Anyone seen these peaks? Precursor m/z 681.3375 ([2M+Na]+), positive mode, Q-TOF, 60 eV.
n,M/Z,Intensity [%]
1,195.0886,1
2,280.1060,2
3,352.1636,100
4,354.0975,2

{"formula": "C18H23N3O3", "fragments": "352.1636 C18H23N3NaO3+", "smiles": "COC1(C)CC(NC(=O)c2ccccc2-c2nc(C)no2)C1(C)C", "name": "N-(3-methoxy-2,2,3-trimethylcyclobutyl)-2-(3-methyl-1,2,4-oxadiazol-5-yl)benzamide"}
